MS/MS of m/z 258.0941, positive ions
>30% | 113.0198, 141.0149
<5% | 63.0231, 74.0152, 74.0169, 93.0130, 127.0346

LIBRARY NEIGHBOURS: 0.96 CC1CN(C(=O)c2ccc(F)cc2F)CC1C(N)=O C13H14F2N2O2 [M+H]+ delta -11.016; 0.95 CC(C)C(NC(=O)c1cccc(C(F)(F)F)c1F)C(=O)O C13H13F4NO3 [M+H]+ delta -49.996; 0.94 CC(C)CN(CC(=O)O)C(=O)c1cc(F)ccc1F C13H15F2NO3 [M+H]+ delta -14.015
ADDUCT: [M+H]+
CANDIDATE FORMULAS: C12H13F2NO3 (+1.8 ppm), C15H15NOS (-2.4 ppm), C6H14F2N5O2P (+5.9 ppm); 18 CHNOPSFCl formulas within 10 ppm
FORMULA: C12H13F2NO3
GROUPS: carboxylic acid, amide, benzene ring, aryl fluoride
SMILES: CC(C)C(NC(=O)c1c(F)cccc1F)C(=O)O
NAME: 2-[(2,6-difluorophenyl)formamido]-3-methylbutanoic acid
INSTRUMENT: Bruker timsTOF Pro 2
COLLISION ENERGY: 60 eV
CCS: 148.9
